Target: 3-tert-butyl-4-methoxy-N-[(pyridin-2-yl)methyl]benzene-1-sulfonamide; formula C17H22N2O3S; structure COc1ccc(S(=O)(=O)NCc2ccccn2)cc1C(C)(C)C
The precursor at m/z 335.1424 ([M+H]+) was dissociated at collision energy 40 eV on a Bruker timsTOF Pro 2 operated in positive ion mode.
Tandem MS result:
**+++, >30%** 91.054 [C7H7+] 92.050 [C6H6N+] 105.070 107.061 [C6H7N2+] 133.102 [C10H13+] 171.023
**++, 5-30%** 107.049 [C7H7O+] 179.107
Ion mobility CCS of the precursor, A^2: 184.3
